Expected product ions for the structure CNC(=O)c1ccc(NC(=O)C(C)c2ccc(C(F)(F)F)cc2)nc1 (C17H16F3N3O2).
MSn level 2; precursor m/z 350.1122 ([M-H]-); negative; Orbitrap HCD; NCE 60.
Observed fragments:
pico 197.0413 intens. 3
pico 177.0350 intens. 2
pico 176.0460 intens. 2 = C8H6N3O2-
pico 153.0515 intens. 100 = C9H7F2-
pico 150.0667 intens. 9 = C7H8N3O-
pico 149.0402 intens. 3
pico 147.0445 intens. 3
pico 133.0453 intens. 80 = C9H6F-
pico 119.0245 intens. 28 = C6H3N2O-
pico 117.0341 intens. 7
pico 113.0392 intens. 14 = C9H5-
pico 93.0453 intens. 72 = C5H5N2-
pico 41.9981 intens. 22 = CNO-
